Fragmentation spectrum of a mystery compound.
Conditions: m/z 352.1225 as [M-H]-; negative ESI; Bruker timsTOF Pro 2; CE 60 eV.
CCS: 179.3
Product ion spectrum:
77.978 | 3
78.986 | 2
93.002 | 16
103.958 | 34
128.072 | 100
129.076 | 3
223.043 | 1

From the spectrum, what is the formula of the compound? C17H23NO5S
Structural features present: carboxylic acid; amide; benzene ring; pyrrolidine
Tentative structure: CC1(C(=O)O)CCN(C(=O)CS(=O)(=O)CCCc2ccccc2)C1
What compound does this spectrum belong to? 3-methyl-1-[2-(3-phenylpropanesulfonyl)acetyl]pyrrolidine-3-carboxylic acid
